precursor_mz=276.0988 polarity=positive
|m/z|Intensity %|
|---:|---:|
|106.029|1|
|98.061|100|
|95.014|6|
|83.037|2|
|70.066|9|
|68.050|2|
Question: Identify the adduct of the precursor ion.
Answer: [M+H]+
Question: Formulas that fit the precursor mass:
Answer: C10H14FN3O5 (-0.8 ppm), C11H18NO5P (-2.7 ppm), C13H13N3O4 (+3.3 ppm), C8H13F4N3O3 (+8.1 ppm), C13H14ClN5 (-8.2 ppm); 29 CHNOPSFCl formulas within 10 ppm
Question: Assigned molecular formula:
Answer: C13H13N3O4
Question: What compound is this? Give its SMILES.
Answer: C1(=O)CC(NC(=O)c2cc(-c3ccco3)on2)CN1C
Question: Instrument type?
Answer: Bruker timsTOF Pro 2
Question: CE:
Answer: 60 eV
Question: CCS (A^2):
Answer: 165.7
